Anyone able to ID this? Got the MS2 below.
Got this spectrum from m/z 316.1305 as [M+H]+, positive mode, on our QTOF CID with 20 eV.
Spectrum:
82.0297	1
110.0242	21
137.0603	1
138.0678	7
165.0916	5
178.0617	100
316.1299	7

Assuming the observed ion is [M+H]+, M is 316.1305 - 1.0073 = 315.1232 Da.
Note: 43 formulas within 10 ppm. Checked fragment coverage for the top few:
C13H18FN3O5 +0.6 ppm, 100%
C14H22NO5P -1.1 ppm, 100%
C15H22ClNO4 -1.6 ppm, 100%
C16H17N3O4 +4.2 ppm, 100%
Tie-break: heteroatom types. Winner C16H17N3O4 (+4.2 ppm, RDBE 10); runner-up C13H18FN3O5 needs more element kinds.
Can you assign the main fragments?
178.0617 C8H8N3O2+, loss of C8H10O2
165.0916 C10H13O2+, loss of C6H5N3O2
138.0678 C6H8N3O+, loss of C10H10O3
Substructure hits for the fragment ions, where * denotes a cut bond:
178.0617 *C(C)c1nnc(-c2ocnc2C)o1
165.0916 *C(C)Oc1ccc(OCC)cc1
What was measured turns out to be CCOc1ccc(OC(C)c2nnc(-c3ocnc3C)o2)cc1, i.e. C16H17N3O4.
